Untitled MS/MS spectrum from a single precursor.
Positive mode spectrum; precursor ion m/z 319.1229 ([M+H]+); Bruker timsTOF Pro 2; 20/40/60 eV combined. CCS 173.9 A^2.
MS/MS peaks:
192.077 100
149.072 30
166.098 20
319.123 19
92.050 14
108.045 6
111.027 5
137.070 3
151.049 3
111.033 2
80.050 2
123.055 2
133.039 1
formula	C15H18N4O2S
smiles	Cn1cnc2c(c1=O)CCN(C(=O)NCCc1ccsc1)C2
